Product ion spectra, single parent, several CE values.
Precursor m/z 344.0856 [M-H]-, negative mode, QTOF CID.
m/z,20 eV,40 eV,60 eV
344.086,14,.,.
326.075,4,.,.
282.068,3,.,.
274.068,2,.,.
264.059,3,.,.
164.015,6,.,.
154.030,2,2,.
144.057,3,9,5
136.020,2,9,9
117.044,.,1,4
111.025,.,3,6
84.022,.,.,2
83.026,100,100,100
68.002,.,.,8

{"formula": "C17H13F2N3O3", "smiles": "Cc1nc(C(NC(=O)c2cc(F)ccc2O)c2ccccc2F)no1"}
